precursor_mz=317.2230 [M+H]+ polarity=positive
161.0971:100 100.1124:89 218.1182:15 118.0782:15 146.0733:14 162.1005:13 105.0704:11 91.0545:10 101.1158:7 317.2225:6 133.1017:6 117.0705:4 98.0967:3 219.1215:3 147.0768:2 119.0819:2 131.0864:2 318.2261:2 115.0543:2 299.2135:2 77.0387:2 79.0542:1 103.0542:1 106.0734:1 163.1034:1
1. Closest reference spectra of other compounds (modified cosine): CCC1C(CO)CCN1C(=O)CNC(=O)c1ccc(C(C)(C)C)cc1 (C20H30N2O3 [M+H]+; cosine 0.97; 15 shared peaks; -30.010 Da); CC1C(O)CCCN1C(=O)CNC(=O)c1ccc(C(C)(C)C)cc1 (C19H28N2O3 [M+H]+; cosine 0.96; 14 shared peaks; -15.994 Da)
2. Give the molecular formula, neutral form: C19H28N2O2
3. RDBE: 7
4. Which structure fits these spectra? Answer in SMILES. CC(C)(C)c1ccc(C(=O)NCC(=O)N2CCCCCC2)cc1
5. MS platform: Bruker timsTOF Pro 2
6. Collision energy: stepped 20/40/60 eV
7. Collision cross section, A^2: 188.5
